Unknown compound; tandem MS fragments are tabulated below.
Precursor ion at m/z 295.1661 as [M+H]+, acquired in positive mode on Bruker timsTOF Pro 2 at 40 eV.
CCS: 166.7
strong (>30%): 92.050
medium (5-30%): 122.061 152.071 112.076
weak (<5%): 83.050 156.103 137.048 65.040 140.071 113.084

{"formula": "C15H22N2O4", "smiles": "COc1ccnc(CN2CCOCC23CCOC3)c1OC"}
